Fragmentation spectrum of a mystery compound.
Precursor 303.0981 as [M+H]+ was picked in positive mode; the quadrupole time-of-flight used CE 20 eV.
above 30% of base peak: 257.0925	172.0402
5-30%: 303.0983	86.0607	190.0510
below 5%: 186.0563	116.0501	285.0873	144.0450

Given [M+H]+, one obtains M = 303.0981 - 1.0073 = 302.0908 Da.
Searched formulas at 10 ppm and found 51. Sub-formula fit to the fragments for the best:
C8H20ClN4O4P -0.8 ppm, 99%
C7H16ClFN6O4 +0.9 ppm, 100%
C15H14N2O5 +1.8 ppm, 100%
C9H15N6O4P +5.2 ppm, 100%
C13H11FN6O2 -6.4 ppm, 100%
Tie-break: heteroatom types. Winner C15H14N2O5 (+1.8 ppm, RDBE 10); runner-up C9H15N6O4P needs more element kinds.
Explained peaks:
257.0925 C14H13N2O3+, loss of formic acid (or H2O + CO) (CH2O2)
172.0402 C10H6NO2+, loss of C5H9NO3
86.0607 C4H8NO+, loss of C11H7NO4
Annotation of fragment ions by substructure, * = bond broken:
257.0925 *C1COCCN1C(=O)c1coc(-c2ccccc2)n1
172.0402 *C(=O)c1coc(-c2ccccc2)n1
86.0607 *C1COCCN1*
So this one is 4-(2-phenyl-1,3-oxazole-4-carbonyl)morpholine-3-carboxylic acid, C15H14N2O5, with SMILES O=C(O)C1COCCN1C(=O)c1coc(-c2ccccc2)n1.
